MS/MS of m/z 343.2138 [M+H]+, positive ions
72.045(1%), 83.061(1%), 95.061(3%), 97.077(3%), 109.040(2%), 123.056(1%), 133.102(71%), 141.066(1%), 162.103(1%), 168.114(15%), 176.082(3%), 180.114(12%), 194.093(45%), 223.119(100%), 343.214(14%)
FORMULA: C19H26N4O2
FRAGMENTS: 223.119 C10H15N4O2+; 194.093 C9H12N3O2+; 133.102 C10H13+
GROUPS: urea; benzene ring; morpholine; pyrazole
NAME: 2-(1-methyl-1H-pyrazol-5-yl)-N-[(2,4,6-trimethylphenyl)methyl]morpholine-4-carboxamide
SMILES: Cn1nccc1C1CN(C(=O)NCc2c(C)cc(C)cc2C)CCO1
INSTRUMENT: Bruker timsTOF Pro 2
COLLISION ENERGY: 20 eV
CCS: 176.8
